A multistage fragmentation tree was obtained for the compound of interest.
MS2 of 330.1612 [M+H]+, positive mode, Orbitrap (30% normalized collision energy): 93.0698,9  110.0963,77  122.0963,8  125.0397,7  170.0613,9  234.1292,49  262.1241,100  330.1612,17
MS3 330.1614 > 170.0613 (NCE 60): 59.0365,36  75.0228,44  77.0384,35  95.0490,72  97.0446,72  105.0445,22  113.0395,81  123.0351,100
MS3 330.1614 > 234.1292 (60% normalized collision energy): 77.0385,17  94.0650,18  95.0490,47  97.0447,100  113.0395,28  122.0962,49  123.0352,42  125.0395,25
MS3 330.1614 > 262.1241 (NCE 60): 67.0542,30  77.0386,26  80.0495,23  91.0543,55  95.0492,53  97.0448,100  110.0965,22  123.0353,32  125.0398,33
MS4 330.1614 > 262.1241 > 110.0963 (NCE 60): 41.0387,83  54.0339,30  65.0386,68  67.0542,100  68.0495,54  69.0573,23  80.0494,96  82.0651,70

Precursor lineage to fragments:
C18H21FN3O2+ -(C10H12N2)-> C8H9FNO2+
C18H21FN3O2+ -(C4H4N2O)-> C14H17FNO+
C18H21FN3O2+ -(C3H4N2)-> C15H17FNO2+ -(C8H5FO2)-> C7H12N+
Question: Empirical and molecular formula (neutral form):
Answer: C18H20FN3O2
Question: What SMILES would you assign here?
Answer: O=C(COc1ccccc1F)N1C2CCC1CC(n1cccn1)C2
